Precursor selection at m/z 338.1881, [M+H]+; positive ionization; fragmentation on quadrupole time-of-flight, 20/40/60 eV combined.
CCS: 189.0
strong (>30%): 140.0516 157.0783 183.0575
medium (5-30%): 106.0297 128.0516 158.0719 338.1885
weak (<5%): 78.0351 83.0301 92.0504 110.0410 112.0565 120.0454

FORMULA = C17H24FN3O3
SMILES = COc1ccnc(CNC(=O)NC2CC3(COC(C)(C)C3)C2)c1F
